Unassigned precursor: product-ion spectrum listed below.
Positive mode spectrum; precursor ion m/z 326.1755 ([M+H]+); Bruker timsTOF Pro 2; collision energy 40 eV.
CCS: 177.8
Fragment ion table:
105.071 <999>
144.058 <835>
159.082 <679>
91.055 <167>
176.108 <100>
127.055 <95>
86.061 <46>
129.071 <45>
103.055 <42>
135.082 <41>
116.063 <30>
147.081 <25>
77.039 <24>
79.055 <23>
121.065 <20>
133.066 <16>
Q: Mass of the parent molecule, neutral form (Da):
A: 325.1678
Q: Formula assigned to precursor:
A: C20H24NO3+
Q: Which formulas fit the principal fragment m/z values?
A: 176.108 C11H14NO+, 159.082 C11H11O+, 144.058 C10H8O+, 105.071 C8H9+, 91.055 C7H7+
Q: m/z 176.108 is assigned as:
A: C11H14NO+
Q: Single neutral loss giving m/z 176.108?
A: C9H10O2
Q: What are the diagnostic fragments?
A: 91.055 = benzyl/tropylium
Q: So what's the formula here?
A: C20H23NO3
Q: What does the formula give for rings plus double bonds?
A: 10
Q: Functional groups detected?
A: amide; alcohol; methoxy; benzene ring; pyrrolidine
Q: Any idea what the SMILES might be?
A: COc1cccc(C2CC(O)CN2C(=O)CCc2ccccc2)c1
